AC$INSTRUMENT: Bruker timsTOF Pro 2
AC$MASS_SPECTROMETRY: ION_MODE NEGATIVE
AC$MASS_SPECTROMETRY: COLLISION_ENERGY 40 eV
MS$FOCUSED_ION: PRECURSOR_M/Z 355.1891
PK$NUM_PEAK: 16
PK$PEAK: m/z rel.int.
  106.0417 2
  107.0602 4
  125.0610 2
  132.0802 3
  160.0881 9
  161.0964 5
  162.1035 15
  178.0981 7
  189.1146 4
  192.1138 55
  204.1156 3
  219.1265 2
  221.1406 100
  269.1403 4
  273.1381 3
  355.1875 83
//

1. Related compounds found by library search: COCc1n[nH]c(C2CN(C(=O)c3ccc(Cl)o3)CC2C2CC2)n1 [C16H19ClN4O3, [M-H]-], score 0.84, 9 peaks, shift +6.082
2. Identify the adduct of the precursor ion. [M-H]-
3. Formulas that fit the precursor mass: C18H24N6O2 (+0.8 ppm), C16H34FO3PS (+3.8 ppm), C10H29ClN10S (-6.2 ppm); 49 CHNOPSFCl formulas within 10 ppm
4. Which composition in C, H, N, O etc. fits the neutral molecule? C18H24N6O2
5. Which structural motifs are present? amide, methoxy, pyrrolidine, pyrimidine
6. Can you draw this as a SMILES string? CCc1ncncc1C(=O)N1CC(c2nc(COC)n[nH]2)C(C2CC2)C1
